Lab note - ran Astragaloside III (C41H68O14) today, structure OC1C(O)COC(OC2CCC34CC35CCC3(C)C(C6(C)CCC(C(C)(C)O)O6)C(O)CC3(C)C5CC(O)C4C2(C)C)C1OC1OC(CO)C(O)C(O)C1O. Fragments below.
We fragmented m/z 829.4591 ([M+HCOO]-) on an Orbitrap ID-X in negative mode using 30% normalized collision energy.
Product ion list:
71.0134 67 C3H3O2-
73.0290 23 C3H5O2-
85.0290 22 C4H5O2-
101.0241 83 C4H5O3-
113.0240 46 C5H5O3-
161.0452 100 C6H9O5-
489.3586 22 C30H49O5-
783.4506 67 C41H67O14-
